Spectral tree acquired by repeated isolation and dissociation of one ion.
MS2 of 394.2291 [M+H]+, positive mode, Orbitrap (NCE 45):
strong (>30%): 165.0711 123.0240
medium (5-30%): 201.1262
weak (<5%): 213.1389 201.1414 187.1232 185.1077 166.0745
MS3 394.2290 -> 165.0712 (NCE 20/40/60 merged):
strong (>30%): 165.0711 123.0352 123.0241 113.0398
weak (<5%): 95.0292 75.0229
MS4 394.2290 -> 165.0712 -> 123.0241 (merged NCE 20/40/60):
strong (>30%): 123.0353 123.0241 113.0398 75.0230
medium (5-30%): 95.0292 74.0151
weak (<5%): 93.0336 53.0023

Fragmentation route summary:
C24H29FN3O+ -(C14H19N3)-> C10H10FO+ -(C3H6)-> C7H4FO+
Molecular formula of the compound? C24H28FN3O
What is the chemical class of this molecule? Organic oxygen compounds > Organooxygen compounds > Carbonyl compounds
Proposed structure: CN1CCN2c3c(cccc31)C1CN(CCCC(=O)c3ccc(F)cc3)CCC12
Name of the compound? lumateperone
